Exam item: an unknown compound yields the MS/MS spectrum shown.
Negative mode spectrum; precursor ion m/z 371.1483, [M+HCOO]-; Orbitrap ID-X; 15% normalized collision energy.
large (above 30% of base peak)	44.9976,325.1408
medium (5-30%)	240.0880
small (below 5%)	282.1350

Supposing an [M+HCOO]- ion, M works out to 371.1483 - 44.9982 = 326.1501 Da.
Candidates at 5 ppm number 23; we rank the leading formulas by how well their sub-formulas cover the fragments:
C13H19FN6O3 -0.5 ppm, 100%
C8H20ClFN10O +2.1 ppm, 100%
C16H18N6O2 +3.0 ppm, 100%
C16H26N2OS2 +4.4 ppm, 100%
Coverage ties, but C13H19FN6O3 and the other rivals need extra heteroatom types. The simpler C16H18N6O2 is right (+3.0 ppm; RDBE 11).
Fragment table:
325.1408 C16H17N6O2-, loss of formic acid from the adduct (CH2O2)
240.0880 C12H10N5O-, loss of C5H9NO3
What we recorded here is 2-[7-(3-CYCLOPROPYL-1,2,4-OXADIAZOL-5-YL)-[1,2,4]TRIAZOLO[4,3-A]PYRIDIN-3-YL]-N-(PROPAN-2-YL)ACETAMIDE, with formula C16H18N6O2 and SMILES N(C(=O)Cc1nnc2cc(-c3nc(C4CC4)no3)ccn12)C(C)C.
